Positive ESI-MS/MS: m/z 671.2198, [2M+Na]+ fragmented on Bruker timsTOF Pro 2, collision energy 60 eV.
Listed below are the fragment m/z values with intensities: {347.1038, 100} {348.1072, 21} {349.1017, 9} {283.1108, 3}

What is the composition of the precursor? C30H40N4NaO8S2+. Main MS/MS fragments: 347.1038 C15H20N2NaO4S+, 283.1108 C13H19N2O3S+. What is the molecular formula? C15H20N2O4S. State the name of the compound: 1-[4-(2,3-dihydro-1-benzofuran-5-sulfonyl)-1,4-diazepan-1-yl]ethan-1-one. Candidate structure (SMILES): CC(=O)N1CCCN(S(=O)(=O)c2ccc3c(c2)CCO3)CC1.
